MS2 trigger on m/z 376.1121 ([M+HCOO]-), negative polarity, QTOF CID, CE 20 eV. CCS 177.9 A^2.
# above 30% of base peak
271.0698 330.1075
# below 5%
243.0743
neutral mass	331.1144
formula	C14H16F3N3O3
name	2-{3-hydroxy-1-[6-(trifluoromethyl)pyridine-2-carbonyl]piperidin-3-yl}acetamide
smiles	NC(=O)CC1(O)CCCN(C(=O)c2cccc(C(F)(F)F)n2)C1
